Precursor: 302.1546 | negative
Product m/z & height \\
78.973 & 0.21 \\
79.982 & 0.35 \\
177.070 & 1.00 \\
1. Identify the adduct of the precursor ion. [M-H]-
2. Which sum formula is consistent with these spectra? C13H25N3O3S
3. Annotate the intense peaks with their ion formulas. 177.070 C6H13N2O2S-; 79.982 H2NO2S-; 78.973 HNO2S-
4. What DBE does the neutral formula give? 3
5. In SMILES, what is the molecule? C=CCC(CC)NC(=O)N1CCC(CS(N)(=O)=O)CC1
6. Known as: N-(hex-5-en-3-yl)-4-(sulfamoylmethyl)piperidine-1-carboxamide
7. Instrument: Bruker timsTOF Pro 2
8. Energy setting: 40 eV
9. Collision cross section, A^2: 179.5
